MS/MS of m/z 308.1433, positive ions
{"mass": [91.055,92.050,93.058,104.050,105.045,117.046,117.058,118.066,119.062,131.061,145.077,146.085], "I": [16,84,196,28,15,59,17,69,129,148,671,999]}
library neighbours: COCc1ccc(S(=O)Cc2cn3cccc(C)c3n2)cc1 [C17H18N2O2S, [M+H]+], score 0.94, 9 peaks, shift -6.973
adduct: [M+H]+
formula: C15H21N3O2S
precursor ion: C15H22N3O2S+
smiles: Cc1cccc2nc(CS(=O)CC(=O)NC(C)(C)C)cn12
instrument: Bruker timsTOF Pro 2
collision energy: 60 eV
ccs: 173.1
